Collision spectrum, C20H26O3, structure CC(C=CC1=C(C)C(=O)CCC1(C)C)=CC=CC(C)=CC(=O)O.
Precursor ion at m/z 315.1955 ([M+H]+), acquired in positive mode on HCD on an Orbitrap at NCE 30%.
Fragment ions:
mz, I(rel)
43.0179, 287
69.0700, 986
81.0700, 375
95.0858, 456
109.1014, 372
119.0497, 331
121.0650, 444
121.1016, 420
133.1014, 321
135.0811, 526
137.0966, 999
147.1173, 582
159.0811, 815
199.1130, 340
223.1138, 458
227.1078, 519
241.1237, 649
279.1758, 323
297.1870, 367
